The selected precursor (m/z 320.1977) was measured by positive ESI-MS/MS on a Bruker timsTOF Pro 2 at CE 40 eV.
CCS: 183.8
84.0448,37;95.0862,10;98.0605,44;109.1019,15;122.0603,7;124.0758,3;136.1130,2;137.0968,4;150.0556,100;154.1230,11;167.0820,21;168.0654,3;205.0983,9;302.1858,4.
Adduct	[M+H]+
Candidate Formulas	C14H26FN3O4 (-1.0 ppm), C17H25N3O3 (+2.6 ppm), C15H27F2N3S (+3.3 ppm), C14H29N3O3S (-8.0 ppm); 17 CHNOPSFCl formulas within 10 ppm
Formula	C17H25N3O3
Precursor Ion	C17H26N3O3+
Smiles	CC(C)(C)C1NC(=O)CCC1NC(=O)c1noc2c1CCCC2
